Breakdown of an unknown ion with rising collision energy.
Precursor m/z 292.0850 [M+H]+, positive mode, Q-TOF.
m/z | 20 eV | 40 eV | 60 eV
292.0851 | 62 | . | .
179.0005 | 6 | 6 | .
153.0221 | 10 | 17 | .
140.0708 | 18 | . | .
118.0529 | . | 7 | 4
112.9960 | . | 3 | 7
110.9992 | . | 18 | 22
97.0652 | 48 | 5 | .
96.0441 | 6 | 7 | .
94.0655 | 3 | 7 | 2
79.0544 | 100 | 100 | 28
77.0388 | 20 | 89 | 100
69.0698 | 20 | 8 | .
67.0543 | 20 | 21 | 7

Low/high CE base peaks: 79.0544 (C6H7+) / 77.0388 (C6H5+).
- Which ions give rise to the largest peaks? 153.0221 C7H6ClN2+, 110.9992 C6H4Cl+, 97.0652 C6H9O+, 79.0544 C6H7+, 77.0388 C6H5+, 69.0698 C5H9+, 67.0543 C5H7+
- What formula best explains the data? C14H14ClN3O2
- Library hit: [(1R,5S,6R)-3-[3-(3-chlorophenyl)-1,2,4-oxadiazol-5-yl]-3-azabicyclo[3.1.0]hexan-6-yl]methanol
- Report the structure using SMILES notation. c1c(Cl)cccc1-c1noc(N2CC3C(CO)C3C2)n1
